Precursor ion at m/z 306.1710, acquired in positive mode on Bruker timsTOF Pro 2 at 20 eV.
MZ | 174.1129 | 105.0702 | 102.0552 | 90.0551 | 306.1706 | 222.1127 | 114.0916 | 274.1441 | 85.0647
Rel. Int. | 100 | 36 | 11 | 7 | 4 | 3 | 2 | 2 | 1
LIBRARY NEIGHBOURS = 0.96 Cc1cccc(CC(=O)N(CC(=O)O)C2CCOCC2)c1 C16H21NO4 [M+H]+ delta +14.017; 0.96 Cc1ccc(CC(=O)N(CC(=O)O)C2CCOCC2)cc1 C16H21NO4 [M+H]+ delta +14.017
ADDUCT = [M+H]+
CANDIDATE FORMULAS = C14H24FNO5 (-0.4 ppm), C17H23NO4 (+3.3 ppm), C15H25F2NOS (+4.0 ppm), C17H24ClN3 (-7.1 ppm); 18 CHNOPSFCl formulas within 10 ppm
FORMULA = C17H23NO4
FRAGMENTS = 222.1127 C12H16NO3+, 174.1129 C8H16NO3+, 105.0702 C8H9+, 102.0552 C4H8NO2+, 90.0551 C3H8NO2+
SMILES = COC(=O)CN(C(=O)Cc1ccccc1C)C1CCOCC1
NAME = methyl 2-[2-(2-methylphenyl)-N-(oxan-4-yl)acetamido]acetate
